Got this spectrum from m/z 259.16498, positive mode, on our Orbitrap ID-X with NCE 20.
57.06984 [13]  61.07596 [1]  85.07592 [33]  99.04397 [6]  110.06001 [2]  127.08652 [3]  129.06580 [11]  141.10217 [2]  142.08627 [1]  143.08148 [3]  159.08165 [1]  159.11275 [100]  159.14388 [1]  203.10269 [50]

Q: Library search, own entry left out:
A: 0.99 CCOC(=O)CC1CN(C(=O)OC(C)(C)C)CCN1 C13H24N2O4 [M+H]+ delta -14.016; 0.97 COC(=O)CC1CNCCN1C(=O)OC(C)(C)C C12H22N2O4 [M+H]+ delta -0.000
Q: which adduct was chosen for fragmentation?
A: [M+H]+
Q: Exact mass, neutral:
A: 258.1580
Q: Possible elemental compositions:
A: C12H22N2O4 (-1.0 ppm), C13H23FN2S (+4.3 ppm)
Q: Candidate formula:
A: C12H22N2O4
Q: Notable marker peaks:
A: 57.06984 = butyl cation
Q: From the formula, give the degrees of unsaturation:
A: 3
Q: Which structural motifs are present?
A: ester, methoxy, secondary amine, carbamate, piperazine
Q: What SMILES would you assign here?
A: COC(=O)CC1CN(C(=O)OC(C)(C)C)CCN1
